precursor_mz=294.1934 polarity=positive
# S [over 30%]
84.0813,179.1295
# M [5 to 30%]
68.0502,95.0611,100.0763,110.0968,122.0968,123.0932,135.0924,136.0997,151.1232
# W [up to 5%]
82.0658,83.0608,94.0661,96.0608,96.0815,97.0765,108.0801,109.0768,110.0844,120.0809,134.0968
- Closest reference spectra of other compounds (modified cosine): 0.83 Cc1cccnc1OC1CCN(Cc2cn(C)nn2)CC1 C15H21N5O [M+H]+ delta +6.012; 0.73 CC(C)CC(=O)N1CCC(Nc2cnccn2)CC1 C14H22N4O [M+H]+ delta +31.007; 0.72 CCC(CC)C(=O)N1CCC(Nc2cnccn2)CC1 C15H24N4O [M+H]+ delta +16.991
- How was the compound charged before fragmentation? [M+H]+
- what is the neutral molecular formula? C14H23N5O2
- What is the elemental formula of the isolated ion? C14H24N5O2+
- Annotate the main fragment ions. 179.1295 C9H15N4+; 151.1232 C9H15N2+; 136.0997 C8H12N2+; 123.0932 C7H11N2+; 110.0968 C7H12N+; 100.0763 C5H10NO+; 84.0813 C5H10N+; 68.0502 C4H6N+
- Candidate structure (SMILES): C1CCN(Cc2cn(C)nn2)C(C(=O)N2CCOCC2)C1
- Which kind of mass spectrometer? Bruker timsTOF Pro 2
- CE: 40 eV
- Collision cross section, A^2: 168.8
